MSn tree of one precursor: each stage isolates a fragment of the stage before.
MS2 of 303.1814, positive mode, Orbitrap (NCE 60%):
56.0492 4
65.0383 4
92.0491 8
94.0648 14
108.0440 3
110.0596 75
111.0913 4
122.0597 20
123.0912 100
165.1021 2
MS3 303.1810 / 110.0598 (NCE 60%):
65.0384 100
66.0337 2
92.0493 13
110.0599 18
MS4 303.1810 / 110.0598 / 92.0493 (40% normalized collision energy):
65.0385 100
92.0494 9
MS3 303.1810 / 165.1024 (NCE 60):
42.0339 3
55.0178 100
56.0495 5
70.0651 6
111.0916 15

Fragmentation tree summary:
C16H23N4O2+, minus C10H15N3O gives C6H8NO+, minus H2O gives C6H6N+
C16H23N4O2+, minus C7H10N2O gives C9H13N2O+
adduct	[M+H]+
formula	C16H22N4O2
smiles	COc1ncccc1CNC(=O)CCc1c(C)nn(C)c1C
name	N-[(2-METHOXYPYRIDIN-3-YL)METHYL]-3-(1,3,5-TRIMETHYL-1H-PYRAZOL-4-YL)PROPANAMIDE
